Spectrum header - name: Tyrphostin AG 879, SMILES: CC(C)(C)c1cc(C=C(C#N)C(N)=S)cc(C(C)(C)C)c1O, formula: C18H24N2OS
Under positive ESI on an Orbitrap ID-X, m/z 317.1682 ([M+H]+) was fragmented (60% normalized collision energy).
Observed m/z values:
41.0385	7	C3H5+
57.0697	100	C4H9+
146.0599	8
188.0164	14	C10H6NOS+
196.0760	5	C13H10NO+
211.1000	12
